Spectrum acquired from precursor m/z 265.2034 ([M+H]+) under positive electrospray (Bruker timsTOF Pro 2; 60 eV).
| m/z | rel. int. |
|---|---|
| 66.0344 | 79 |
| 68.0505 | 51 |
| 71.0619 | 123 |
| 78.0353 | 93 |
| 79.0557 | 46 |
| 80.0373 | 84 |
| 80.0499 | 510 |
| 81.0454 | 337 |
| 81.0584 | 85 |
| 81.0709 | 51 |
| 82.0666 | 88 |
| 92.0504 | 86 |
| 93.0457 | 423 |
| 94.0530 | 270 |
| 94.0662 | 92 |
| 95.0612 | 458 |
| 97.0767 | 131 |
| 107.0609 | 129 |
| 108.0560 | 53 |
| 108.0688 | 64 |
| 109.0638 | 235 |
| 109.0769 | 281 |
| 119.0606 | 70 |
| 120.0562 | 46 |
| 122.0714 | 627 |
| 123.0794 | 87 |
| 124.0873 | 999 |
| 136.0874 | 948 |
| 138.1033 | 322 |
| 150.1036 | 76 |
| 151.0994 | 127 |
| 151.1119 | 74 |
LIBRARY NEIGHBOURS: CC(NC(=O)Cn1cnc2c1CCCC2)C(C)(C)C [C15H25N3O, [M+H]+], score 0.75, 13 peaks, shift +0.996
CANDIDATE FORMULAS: C11H25FN4O2 (-0.1 ppm), C12H29N2O2P (-2.0 ppm), C14H24N4O (+4.2 ppm); 6 CHNOPSFCl formulas within 10 ppm
FORMULA: C14H24N4O
PRECURSOR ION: C14H25N4O+
SMILES: n1ccc(CN(C)CCC2CCCO2)nc1N(C)C
NAME: N,N-dimethyl-4-({methyl[2-(oxolan-2-yl)ethyl]amino}methyl)pyrimidin-2-amine
